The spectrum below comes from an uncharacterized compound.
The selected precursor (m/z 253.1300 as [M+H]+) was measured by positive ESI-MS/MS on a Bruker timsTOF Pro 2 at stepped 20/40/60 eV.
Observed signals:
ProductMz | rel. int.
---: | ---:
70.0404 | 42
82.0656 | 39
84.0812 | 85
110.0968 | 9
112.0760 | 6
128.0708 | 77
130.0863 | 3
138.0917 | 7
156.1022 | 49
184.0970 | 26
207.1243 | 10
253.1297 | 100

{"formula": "C11H16N4O3", "smiles": "CC(C(=O)N1CCCCC1C(=O)O)n1cncn1"}
